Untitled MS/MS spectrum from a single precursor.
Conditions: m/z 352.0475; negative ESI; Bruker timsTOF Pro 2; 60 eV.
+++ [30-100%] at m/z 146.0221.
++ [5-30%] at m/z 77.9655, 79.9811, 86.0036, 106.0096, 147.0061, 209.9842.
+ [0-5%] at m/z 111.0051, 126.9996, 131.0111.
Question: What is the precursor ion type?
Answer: [M-H]-
Question: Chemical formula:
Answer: C13H14F3NO5S
Question: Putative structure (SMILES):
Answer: O=C(O)C1(CNS(=O)(=O)c2cc(F)c(F)c(F)c2)CCOCC1
